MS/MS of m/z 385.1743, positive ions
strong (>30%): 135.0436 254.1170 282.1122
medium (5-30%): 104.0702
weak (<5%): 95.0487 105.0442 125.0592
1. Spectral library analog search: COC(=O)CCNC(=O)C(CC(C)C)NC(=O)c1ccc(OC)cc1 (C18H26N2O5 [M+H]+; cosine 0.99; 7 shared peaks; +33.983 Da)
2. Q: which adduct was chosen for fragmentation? [M+H]+
3. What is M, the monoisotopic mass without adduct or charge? 384.1685
4. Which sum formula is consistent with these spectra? C21H24N2O5
5. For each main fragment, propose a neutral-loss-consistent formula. 282.1122 C17H16NO3+, 254.1170 C16H16NO2+, 135.0436 C8H7O2+, 104.0702 C4H10NO2+
6. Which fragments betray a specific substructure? 135.0436 = methylenedioxybenzyl or methoxybenzoyl
7. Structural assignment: C(Cc1ccccc1)(NC(=O)c1ccc(OC)cc1)C(=O)NCCC(=O)OC
8. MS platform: Orbitrap ID-X
9. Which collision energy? NCE 15/20/60 merged
